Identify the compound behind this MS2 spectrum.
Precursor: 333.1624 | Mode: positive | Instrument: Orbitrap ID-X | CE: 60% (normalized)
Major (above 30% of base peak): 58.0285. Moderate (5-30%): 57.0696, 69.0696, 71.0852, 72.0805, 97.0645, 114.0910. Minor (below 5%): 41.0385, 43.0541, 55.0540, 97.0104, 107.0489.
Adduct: [M+H]+
Formula: C18H24N2O2S
Smiles: CC(C)(C)NC(=O)COc1ccc(CNCc2cccs2)cc1
